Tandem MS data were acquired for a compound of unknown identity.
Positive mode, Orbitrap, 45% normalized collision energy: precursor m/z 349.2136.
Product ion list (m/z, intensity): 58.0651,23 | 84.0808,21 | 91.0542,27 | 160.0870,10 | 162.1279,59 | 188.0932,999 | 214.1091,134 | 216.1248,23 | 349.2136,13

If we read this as [M+H]+, the neutral should be 349.2136 - 1.0073 = 348.2063 Da.
5 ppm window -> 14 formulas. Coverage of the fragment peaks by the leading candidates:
C20H24N6 +0.2 ppm, 100%
C16H29FN2O5 +0.8 ppm, 14%
C17H33FN2S2 -1.7 ppm, 14%
C17H25FN6O -3.1 ppm, 100%
C19H28N2O4 +4.1 ppm, 10%
Parsimony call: C20H24N6 (+0.2 ppm, RDBE 12) beats C17H25FN6O, which covers the fragments equally but needs more heteroatom kinds.
MS2 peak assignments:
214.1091 C11H12N5+, loss of C9H13N
188.0932 C9H10N5+, loss of C11H15N
162.1279 C11H16N+, loss of C9H9N5
Rough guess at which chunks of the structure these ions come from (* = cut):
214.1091 *CCN(CC*)c1cc(-n2cccn2)ncn1
Verdict: c1ccc(CCCN2CCN(c3cc(-n4cccn4)ncn3)CC2)cc1 (formula C20H24N6).
